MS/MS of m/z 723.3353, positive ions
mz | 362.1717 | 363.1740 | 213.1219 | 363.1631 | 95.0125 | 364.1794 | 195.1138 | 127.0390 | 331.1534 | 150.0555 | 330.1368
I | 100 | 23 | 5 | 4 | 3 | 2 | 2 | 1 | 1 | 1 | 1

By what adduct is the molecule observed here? [2M+H]+. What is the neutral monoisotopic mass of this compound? 361.1638. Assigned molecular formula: C18H23N3O5. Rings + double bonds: 9. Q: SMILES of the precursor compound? COC(=O)C1(C(=O)NC2CCN(C(=O)c3conc3C3CCC3)C2)CC1. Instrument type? Bruker timsTOF Pro 2. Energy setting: 40 eV. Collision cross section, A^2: 270.9.
